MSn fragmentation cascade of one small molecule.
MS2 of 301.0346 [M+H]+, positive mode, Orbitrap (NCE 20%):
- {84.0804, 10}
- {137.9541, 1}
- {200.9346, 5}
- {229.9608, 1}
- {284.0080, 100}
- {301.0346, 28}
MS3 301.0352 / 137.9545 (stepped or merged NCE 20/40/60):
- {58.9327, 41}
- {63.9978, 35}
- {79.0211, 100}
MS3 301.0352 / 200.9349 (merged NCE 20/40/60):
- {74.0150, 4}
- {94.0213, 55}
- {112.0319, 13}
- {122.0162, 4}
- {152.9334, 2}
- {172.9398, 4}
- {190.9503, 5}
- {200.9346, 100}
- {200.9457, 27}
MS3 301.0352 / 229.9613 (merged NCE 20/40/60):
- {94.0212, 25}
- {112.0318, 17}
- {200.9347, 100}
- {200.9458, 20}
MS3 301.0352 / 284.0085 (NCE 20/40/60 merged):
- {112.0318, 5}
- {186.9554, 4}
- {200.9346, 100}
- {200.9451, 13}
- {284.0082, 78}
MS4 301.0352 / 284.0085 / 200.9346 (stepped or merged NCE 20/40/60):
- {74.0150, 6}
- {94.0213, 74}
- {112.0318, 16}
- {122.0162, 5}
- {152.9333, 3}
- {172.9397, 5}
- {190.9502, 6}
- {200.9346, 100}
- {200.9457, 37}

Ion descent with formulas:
C12H15BrFN2O+, minus C5H12N2 gives C7H3BrFO+
C12H15BrFN2O+, minus C4H9N gives C8H6BrFNO+
C12H15BrFN2O+, minus H3N gives C12H12BrFNO+, minus C5H9N gives C7H3BrFO+
formula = C12H14BrFN2O
smiles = NCC1CCCN1C(=O)c1ccc(Br)cc1F
